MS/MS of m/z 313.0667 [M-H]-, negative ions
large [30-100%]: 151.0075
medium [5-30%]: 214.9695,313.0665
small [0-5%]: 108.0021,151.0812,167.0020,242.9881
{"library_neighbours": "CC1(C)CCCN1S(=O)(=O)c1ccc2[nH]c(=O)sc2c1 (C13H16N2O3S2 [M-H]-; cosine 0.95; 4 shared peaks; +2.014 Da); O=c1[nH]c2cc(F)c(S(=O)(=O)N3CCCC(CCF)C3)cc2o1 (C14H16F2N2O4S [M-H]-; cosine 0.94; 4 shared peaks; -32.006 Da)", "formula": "C13H15FN2O4S", "precursor_ion": "C13H14FN2O4S-", "smiles": "c12cc(S(=O)(=O)N3CC(C)(CC)C3)c(F)cc1[nH]c(=O)o2", "instrument": "Bruker timsTOF Pro 2", "collision_energy": "40 eV", "ccs": "167.3"}
